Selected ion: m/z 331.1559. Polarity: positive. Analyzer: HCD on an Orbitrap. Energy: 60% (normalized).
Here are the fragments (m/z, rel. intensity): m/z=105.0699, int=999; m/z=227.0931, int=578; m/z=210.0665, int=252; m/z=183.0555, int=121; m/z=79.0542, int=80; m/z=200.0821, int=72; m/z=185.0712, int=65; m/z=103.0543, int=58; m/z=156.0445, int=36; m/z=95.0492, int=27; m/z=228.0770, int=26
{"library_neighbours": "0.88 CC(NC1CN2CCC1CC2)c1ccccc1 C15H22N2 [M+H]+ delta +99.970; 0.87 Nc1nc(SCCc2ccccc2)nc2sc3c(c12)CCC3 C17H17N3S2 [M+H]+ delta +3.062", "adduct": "[M+H]+", "formula": "C20H18N4O", "fragments": "227.0931 C12H11N4O+; 210.0665 C12H8N3O+; 105.0699 C8H9+", "class": "Pyrroles / Substituted pyrroles", "groups": "phenol; benzene ring; pyrimidine", "smiles": "CC(Nc1ncnc2[nH]c(-c3ccc(O)cc3)cc12)c1ccccc1"}
